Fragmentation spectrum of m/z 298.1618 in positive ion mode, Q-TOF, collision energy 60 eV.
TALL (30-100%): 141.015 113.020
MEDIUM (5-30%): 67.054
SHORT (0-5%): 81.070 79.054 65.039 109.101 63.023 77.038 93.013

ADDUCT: [M+H]+
FORMULA: C16H21F2NO2
SMILES: Fc1ccc(F)cc1C(=O)NCC1(CCOC)CCCC1
